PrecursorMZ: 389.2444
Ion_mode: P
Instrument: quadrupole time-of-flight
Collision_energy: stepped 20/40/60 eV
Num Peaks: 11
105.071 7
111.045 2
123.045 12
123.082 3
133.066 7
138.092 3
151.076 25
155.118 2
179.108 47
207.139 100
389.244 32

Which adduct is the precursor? [M+H]+. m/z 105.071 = C8H9+. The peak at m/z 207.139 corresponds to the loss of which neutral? C9H14N2O2. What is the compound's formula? C22H32N2O4. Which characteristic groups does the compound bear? amide, lactam, benzene ring. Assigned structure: CCOc1ccc(C(C)(C)C(=O)NC2CCC(=O)NC23CCC3)cc1OCC.
